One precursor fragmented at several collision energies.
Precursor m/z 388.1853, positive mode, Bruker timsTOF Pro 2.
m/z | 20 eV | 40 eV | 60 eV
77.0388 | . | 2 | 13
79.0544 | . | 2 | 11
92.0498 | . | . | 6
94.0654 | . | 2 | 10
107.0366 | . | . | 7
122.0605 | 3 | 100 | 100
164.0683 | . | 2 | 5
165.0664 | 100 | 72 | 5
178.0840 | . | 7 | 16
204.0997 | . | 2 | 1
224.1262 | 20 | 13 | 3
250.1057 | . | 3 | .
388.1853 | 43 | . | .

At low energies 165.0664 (C8H9N2O2+) dominates the spectrum; 122.0605 (C7H8NO+) does so at high energies.
Adduct: [M+H]+
Fragments: 224.1262 C10H17F3NO+; 178.0840 C8H11F3N+; 165.0664 C8H9N2O2+; 122.0605 C7H8NO+; 79.0544 C6H7+; 77.0388 C6H5+
Formula: C18H24F3N3O3
Name: N-[(6-methoxypyridin-2-yl)methyl]-5-(trifluoromethyl)-9-oxa-2-azaspiro[5.5]undecane-2-carboxamide
Smiles: COc1cccc(CNC(=O)N2CCC(C(F)(F)F)C3(CCOCC3)C2)n1
